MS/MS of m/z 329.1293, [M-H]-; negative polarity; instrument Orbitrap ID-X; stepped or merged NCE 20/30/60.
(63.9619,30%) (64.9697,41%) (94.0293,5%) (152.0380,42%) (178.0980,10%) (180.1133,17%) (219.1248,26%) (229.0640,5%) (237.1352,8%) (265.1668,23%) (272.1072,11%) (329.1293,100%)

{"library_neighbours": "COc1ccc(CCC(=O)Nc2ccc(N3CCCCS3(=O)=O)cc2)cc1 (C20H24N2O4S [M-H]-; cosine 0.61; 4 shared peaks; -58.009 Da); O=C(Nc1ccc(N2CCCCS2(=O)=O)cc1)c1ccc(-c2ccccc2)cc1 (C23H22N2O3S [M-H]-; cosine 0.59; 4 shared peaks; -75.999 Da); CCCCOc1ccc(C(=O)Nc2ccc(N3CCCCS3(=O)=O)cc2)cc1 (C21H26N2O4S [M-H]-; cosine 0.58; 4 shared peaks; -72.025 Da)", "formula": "C13H22N4O4S", "fragments": "272.1072 C11H18N3O3S-; 180.1133 C9H14N3O-; 152.0380 C4H10NO3S-; 64.9697 HO2S-; 63.9619 O2S-", "smiles": "CCOCCNS(=O)(=O)c1cccc(N(C)CC(=O)NC)n1"}
